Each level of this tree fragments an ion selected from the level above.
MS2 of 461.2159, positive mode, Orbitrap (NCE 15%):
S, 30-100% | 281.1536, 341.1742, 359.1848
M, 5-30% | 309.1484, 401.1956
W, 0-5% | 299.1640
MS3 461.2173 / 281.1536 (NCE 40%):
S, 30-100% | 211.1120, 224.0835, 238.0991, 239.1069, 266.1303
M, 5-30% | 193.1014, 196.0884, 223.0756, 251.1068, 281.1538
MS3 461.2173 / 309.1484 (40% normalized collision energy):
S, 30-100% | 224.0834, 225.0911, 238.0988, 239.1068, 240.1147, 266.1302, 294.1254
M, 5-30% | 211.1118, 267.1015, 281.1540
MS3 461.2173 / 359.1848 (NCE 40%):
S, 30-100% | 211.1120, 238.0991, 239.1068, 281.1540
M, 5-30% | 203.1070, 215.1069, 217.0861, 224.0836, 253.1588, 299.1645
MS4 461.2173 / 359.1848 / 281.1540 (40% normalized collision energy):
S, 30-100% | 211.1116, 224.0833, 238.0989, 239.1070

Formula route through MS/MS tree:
C25H33O8+, minus C6H12O6 gives C19H21O2+
C25H33O8+, minus C5H12O5 gives C20H21O3+
C25H33O8+, minus C4H6O3 gives C21H27O5+, minus C2H6O3 gives C19H21O2+
1. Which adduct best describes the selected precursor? [M+H]+
2. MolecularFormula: C25H32O8
3. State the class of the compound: Lipids and lipid-like molecules > Prenol lipids > Diterpenoids
4. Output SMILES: COC(=O)C1(C)CCC(OC(C)=O)C2(C)c3c(O)cc(C(C)C)cc3C(=O)C(OC(C)=O)C12
